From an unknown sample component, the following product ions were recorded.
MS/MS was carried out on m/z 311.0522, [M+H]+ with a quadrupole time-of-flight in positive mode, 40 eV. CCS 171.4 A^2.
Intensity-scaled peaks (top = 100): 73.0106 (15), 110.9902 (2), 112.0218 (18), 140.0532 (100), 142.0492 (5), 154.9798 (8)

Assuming [M+H]+, subtracting the adduct gives 311.0522 - 1.0073 = 310.0449 Da for the neutral.
Tolerance 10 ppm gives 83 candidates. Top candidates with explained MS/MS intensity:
C13H14N2O3S2 +1.1 ppm, 100%
C10H15FN2O4S2 -2.6 ppm, 100%
C8H9F3N6O2S -3.4 ppm, 100%
C8H15ClN6OS2 +3.9 ppm, 100%
C10H12F2N2O5S +4.6 ppm, 100%
Candidate C13H14N2O3S2 preferred (+1.1 ppm, RDBE 8); candidates such as C10H15FN2O4S2 achieve the same coverage only with more heteroatom kinds.
Candidate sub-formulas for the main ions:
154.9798 C6H3O3S+, loss of C7H12N2S
140.0532 C7H10NS+, loss of C6H5NO3S
112.0218 C5H6NS+, loss of C8H9NO3S
The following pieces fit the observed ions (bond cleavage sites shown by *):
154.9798 *C(=O)c1ccc(C(=O)O)s1
140.0532 *C(CC)c1ncc(C)s1
112.0218 *C(*)c1ncc(C)s1
It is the C13H14N2O3S2 compound drawn as CCC(NC(=O)c1ccc(C(=O)O)s1)c1ncc(C)s1.
